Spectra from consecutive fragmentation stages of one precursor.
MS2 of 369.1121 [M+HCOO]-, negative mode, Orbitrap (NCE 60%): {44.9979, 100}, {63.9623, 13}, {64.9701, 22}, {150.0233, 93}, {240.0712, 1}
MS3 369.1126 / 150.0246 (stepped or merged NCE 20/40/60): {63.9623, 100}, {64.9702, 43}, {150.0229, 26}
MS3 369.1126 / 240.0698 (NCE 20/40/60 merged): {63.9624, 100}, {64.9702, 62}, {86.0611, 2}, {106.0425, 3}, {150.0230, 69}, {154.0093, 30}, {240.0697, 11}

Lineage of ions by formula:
C16H21N2O6S-, minus C5H7NO3 gives C11H14NO3S-
Give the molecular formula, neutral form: C15H20N2O4S. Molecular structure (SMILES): Cc1ccc(S(=O)(=O)N2CCOCC2)cc1C(=O)NC1CC1.
